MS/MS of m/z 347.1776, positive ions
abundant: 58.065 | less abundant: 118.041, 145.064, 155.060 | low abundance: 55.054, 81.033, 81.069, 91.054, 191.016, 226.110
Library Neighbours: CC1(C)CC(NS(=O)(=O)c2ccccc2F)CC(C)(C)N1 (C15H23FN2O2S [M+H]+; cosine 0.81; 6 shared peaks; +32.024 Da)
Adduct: [M+H]+
Neutral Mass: 346.1715
Candidate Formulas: C9H24F2N8O2S (-2.2 ppm), C19H26N2O2S (-3.4 ppm), C10H28FN6O2PS (-3.7 ppm); 29 CHNOPSFCl formulas within 5 ppm
Formula: C19H26N2O2S
Fragments: 58.065 C3H8N+
Smiles: CC1(C)CC(NS(=O)(=O)c2cccc3ccccc23)CC(C)(C)N1
Name: N-(2,2,6,6-tetramethylpiperidin-4-yl)naphthalene-1-sulfonamide
Instrument: Orbitrap ID-X
Collision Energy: 60% (normalized)
